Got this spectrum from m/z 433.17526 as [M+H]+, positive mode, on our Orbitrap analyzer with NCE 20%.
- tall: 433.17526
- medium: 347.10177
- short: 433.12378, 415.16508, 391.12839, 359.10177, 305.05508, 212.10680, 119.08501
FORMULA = C20H25ClN6O3
SMILES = CC(C)C(CO)Nc1nc(Nc2ccc(C(=O)O)c(Cl)c2)c2ncn(C(C)C)c2n1
NAME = Purvalanol B
